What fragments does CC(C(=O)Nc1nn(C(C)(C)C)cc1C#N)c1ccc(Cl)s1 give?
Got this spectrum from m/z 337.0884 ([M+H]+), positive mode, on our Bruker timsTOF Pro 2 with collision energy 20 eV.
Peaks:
109.052:40 (C4H5N4+)
144.988:200 (C6H6ClS+)
172.983:28 (C7H6ClOS+)
217.055:34 (C10H9N4S+)
227.040:42
245.050:432 (C11H9N4OS+)
281.026:999 (C11H10ClN4OS+)
CCS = 181.2
